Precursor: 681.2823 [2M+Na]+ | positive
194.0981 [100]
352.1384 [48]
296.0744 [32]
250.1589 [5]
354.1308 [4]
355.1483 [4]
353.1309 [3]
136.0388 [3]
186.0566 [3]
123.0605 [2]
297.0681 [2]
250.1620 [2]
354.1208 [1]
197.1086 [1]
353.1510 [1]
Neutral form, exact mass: 329.1461. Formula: C16H24FNO3S. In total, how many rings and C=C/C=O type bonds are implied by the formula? 5. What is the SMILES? CC(C(=O)N(CCS(C)(=O)=O)C(C)(C)C)c1cccc(F)c1. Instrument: Bruker timsTOF Pro 2. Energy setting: 60 eV. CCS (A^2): 246.1.
